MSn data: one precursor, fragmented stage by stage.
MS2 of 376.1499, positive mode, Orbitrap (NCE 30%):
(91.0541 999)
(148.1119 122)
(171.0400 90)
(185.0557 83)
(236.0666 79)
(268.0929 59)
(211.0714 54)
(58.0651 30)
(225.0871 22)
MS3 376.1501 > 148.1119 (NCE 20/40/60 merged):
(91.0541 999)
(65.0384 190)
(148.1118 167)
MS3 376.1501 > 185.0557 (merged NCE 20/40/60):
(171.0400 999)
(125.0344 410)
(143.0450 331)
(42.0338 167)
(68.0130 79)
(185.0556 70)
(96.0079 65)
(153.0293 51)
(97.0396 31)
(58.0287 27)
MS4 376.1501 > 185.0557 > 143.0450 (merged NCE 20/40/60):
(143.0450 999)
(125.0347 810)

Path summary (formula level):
C18H22N3O6+ -(C8H8N2O6)-> C10H14N+
C18H22N3O6+ -(C11H13NO2)-> C7H9N2O4+ -(C2H2O)-> C5H7N2O3+
1. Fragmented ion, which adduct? [M+H]+
2. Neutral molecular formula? C18H21N3O6
3. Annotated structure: COC(=O)c1nc(C(C)(C)NC(=O)OCc2ccccc2)n(C)c(=O)c1O
